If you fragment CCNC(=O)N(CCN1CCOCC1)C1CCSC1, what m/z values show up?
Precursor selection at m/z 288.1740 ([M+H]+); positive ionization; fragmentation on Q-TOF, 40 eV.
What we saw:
m_z 70.0655; ab 0.03
m_z 84.0812; ab 0.02
m_z 85.0108; ab 0.04
m_z 87.0268; ab 1.00
m_z 102.0377; ab 0.10
m_z 114.0918; ab 0.85
m_z 130.0689; ab 0.16
m_z 201.1060; ab 0.40
CCS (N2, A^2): 168.0
